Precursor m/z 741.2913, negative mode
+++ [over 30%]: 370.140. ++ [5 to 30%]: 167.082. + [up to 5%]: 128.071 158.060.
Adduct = [2M-H]-
Formula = C19H21N3O5
Precursor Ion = C38H41N6O10-
Rdbe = 11
Name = 1-[2-(3-benzyl-2,6-dioxo-1,2,3,6-tetrahydropyrimidin-1-yl)acetyl]piperidine-3-carboxylic acid
Smiles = O=C(O)C1CCCN(C(=O)Cn2c(=O)ccn(Cc3ccccc3)c2=O)C1
Instrument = Bruker timsTOF Pro 2
Collision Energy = stepped 20/40/60 eV
Ccs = 265.1
